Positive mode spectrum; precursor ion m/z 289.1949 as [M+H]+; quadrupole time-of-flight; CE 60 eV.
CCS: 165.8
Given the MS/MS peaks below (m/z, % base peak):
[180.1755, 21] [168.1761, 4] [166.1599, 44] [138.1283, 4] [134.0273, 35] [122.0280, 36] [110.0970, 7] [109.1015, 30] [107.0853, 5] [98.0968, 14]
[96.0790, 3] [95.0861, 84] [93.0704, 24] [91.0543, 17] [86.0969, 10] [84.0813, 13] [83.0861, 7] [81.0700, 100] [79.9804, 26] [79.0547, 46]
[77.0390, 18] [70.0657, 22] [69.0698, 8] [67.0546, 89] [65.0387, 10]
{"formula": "C14H28N2O2S", "smiles": "NS(=O)(=O)CCCN1CCCC2(CCCCCC2)C1"}
